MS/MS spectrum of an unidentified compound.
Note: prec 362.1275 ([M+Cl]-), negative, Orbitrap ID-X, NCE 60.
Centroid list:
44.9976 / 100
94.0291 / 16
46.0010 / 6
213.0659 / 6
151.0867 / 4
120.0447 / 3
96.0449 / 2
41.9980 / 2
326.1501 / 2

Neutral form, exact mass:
327.1583
Q: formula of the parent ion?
C18H21ClN3O3-
Annotate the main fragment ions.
213.0659 C12H9N2O2-, 94.0291 C5H4NO-
Write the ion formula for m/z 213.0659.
C12H9N2O2-
Which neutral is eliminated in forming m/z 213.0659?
C6H12ClNO
Which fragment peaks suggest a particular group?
41.9980 = cyanate
Neutral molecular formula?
C18H21N3O3
Compute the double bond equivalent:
10
Which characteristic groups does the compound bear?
amide, tertiary amine, benzene ring, pyridine, morpholine
Which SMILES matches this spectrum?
O=C(Nc1ccccc1)c1ccc(=O)n(CCN2CCOCC2)c1
Title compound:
1-[2-(MORPHOLIN-4-YL)ETHYL]-6-OXO-N-PHENYL-1,6-DIHYDROPYRIDINE-3-CARBOXAMIDE
